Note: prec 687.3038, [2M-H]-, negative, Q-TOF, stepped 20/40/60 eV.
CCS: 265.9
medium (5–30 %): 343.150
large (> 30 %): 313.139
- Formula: C19H24N2O2S
- Fragment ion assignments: 313.139 C18H21N2OS-
- SMILES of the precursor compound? CCC1(CCc2ccccc2)CCCN1C(=O)c1csc(CO)n1
